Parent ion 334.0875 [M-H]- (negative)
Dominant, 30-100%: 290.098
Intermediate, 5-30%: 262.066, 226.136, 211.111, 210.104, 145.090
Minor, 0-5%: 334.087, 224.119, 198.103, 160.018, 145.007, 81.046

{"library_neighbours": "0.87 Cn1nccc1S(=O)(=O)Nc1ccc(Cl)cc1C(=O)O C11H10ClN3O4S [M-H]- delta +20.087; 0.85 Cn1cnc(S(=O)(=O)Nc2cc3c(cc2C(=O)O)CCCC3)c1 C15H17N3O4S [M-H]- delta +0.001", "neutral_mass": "335.0940", "formula": "C15H17N3O4S", "smiles": "O=S(=O)(Nc1cc2c(cc1C(=O)O)CCCC2)c1ccnn1C", "instrument": "Bruker timsTOF Pro 2", "collision_energy": "40 eV", "ccs": "174.1"}
